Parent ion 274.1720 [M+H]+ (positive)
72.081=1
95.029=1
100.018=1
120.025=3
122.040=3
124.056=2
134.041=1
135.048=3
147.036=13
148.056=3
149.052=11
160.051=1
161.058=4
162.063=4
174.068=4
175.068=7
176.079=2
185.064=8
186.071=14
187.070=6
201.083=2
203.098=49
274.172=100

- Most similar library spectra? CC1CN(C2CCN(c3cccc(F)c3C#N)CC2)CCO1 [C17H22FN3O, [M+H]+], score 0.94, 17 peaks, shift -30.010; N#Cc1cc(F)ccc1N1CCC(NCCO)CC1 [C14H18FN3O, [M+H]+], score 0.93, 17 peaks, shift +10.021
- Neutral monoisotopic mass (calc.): 273.1641
- Neutral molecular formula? C16H20FN3
- How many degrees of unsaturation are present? 8
- Assigned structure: C1CN(c2ccc(F)cc2C#N)CCC1N1CCCC1
- Instrument: Bruker timsTOF Pro 2
- Which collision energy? stepped 20/40/60 eV
- Collision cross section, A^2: 157.4
